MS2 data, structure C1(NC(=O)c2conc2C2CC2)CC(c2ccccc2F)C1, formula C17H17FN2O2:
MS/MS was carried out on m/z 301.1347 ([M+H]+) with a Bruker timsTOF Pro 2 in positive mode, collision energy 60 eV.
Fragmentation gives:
```text
147.061   41 = C10H8F+,
134.053   161 = C9H7F+,
133.045   171 = C9H6F+,
128.063   111,
127.055   84,
109.045   999 = C7H6F+,
83.030   131,
68.014   62
```
